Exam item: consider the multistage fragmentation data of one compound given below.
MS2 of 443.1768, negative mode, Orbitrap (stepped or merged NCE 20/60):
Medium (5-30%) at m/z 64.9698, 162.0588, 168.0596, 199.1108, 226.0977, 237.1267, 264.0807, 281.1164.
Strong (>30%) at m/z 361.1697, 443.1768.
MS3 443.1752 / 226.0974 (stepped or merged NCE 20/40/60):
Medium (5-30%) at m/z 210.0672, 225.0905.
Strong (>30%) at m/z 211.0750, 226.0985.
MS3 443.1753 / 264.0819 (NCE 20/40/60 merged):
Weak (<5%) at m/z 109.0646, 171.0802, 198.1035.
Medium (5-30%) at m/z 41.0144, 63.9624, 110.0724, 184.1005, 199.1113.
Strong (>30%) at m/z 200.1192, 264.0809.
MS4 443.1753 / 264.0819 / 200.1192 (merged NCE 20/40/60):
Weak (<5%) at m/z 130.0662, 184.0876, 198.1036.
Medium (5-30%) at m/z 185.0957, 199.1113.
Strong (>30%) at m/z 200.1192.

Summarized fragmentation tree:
C22H27N4O4S-, minus C9H15NO3S gives C13H12N3O-
- Adduct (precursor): [M-H]-
- Empirical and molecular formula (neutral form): C22H28N4O4S
- Canonical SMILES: CCc1nn2c(c1-c1ccc(C)c(S(=O)(=O)N3CCCCCC3)c1)NC(=O)CCC2=O
- Any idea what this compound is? 3-[3-(AZEPANE-1-SULFONYL)-4-METHYLPHENYL]-2-ETHYL-4H,5H,6H,7H,8H-PYRAZOLO[1,5-A][1,3]DIAZEPINE-5,8-DIONE
